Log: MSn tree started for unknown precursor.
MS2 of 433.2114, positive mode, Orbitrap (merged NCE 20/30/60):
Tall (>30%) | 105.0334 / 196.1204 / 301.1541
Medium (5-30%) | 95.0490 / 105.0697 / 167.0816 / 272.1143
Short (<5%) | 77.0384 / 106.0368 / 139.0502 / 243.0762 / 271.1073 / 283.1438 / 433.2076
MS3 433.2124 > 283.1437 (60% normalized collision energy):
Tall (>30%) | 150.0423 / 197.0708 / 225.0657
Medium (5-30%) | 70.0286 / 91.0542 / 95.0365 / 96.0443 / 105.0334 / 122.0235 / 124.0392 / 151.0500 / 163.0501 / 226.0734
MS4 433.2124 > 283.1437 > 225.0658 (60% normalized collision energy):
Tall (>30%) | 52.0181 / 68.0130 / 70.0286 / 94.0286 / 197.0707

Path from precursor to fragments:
C26H29N2O4+ -(C9H10O2)-> C17H19N2O2+ -(C4H10)-> C13H9N2O2+
ADDUCT: [M+H]+
FORMULA: C26H28N2O4
SMILES: CCOc1cc(NC(=O)c2ccccc2)c(OCC)cc1NC(=O)CCc1ccccc1
